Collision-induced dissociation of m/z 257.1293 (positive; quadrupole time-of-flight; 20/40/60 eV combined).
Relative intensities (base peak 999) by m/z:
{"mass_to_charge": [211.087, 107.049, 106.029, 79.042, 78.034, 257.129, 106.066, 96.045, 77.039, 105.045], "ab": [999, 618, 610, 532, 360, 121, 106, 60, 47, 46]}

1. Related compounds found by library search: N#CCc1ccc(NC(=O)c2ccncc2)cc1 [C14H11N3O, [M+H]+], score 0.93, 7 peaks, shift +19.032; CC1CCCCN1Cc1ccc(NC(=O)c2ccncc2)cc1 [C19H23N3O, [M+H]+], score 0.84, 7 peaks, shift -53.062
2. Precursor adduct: [M+H]+
3. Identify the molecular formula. C15H16N2O2
4. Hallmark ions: 77.039 = phenyl
5. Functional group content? amide, benzene ring, pyridine
6. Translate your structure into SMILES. CCOCc1ccc(NC(=O)c2ccncc2)cc1
